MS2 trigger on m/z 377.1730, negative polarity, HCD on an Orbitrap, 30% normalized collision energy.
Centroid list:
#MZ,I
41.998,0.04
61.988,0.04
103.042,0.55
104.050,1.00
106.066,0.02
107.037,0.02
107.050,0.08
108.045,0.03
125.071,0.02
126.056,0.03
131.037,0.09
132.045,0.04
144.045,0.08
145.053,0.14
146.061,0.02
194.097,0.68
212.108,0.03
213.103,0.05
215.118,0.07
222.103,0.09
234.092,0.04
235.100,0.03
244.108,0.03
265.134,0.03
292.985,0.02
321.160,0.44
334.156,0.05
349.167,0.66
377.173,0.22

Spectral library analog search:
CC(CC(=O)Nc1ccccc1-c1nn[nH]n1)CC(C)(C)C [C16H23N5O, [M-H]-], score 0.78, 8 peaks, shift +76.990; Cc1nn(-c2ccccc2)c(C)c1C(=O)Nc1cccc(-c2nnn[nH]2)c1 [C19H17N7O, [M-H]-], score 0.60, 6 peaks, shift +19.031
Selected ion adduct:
[M-H]-
Formula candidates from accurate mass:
C20H22N6O2 (-0.4 ppm), C11H28ClFN6O5 (+2.4 ppm), C10H28FN6O6P (+2.9 ppm), C17H23FN6O3 (-3.4 ppm); 41 CHNOPSFCl formulas within 5 ppm
Formula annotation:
C20H22N6O2
Fragmentation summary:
215.118 C13H15N2O-; 144.045 C9H6NO-; 107.050 C7H7O-; 104.050 C7H6N-; 103.042 C7H5N-
What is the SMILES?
O=C(CN1CCC(OCc2ccccc2)C1)Nc1cccc(-c2nn[nH]n2)c1
Compound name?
2-[3-(benzyloxy)pyrrolidin-1-yl]-N-[3-(2H-1,2,3,4-tetrazol-5-yl)phenyl]acetamide
